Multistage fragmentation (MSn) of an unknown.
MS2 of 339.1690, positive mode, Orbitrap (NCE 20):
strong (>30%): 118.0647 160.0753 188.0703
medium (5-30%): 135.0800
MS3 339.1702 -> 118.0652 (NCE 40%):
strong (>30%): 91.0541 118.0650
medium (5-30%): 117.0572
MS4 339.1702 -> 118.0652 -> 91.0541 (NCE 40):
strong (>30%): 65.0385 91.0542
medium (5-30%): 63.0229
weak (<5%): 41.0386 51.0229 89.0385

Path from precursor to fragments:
C20H23N2O3+ -(C12H15NO3)-> C8H8N+ -(CHN)-> C7H7+
adduct: [M+H]+
formula: C20H22N2O3
smiles: COc1cc(C)cc(CNC(=O)C2Cc3ccccc3N2C(C)=O)c1
name: (2S)-1-acetyl-N-[(3-methoxy-5-methylphenyl)methyl]-2,3-dihydro-1H-indole-2-carboxamide
